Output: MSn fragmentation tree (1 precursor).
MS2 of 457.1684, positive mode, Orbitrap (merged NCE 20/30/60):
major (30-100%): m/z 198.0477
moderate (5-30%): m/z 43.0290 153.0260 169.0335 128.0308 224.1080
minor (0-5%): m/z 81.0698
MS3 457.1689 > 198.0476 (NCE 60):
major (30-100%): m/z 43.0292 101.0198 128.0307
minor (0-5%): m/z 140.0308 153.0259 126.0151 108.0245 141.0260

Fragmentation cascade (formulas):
C23H23F2N4O4+ -(C15H17NO3)-> C8H6F2N3O+
1. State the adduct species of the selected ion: [M+H]+
2. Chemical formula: C23H22F2N4O4
3. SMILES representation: O=C(O)CC1CCC(c2ccc(NC(=O)c3nnc(Nc4ccc(F)c(F)c4)o3)cc2)CC1
